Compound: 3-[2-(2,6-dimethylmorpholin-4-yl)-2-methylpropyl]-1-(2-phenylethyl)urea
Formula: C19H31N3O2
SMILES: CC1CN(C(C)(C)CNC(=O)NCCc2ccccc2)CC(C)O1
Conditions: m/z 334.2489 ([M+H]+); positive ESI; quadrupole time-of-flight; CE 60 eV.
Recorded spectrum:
72.0812 77 C4H10N+
77.0388 17 C6H5+
79.0546 19 C6H7+
85.0767 2 C4H9N2+
98.0974 28 C6H12N+
103.0550 19 C8H7+
105.0707 100 C8H9+
116.1072 11 C6H14NO+
130.0655 3 C9H8N+
Collision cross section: 181.7
